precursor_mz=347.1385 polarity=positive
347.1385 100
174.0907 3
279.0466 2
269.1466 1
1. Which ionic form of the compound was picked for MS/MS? [M+H]+
2. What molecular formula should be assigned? C21H18N2O3
3. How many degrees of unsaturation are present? 14
4. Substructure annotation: amide, phenol, benzene ring, pyridine
5. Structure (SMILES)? Cc1cccc(O)c1NC(=O)c1cncc(-c2ccc3c(c2)CCO3)c1
6. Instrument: Orbitrap ID-X
7. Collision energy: 20% (normalized)
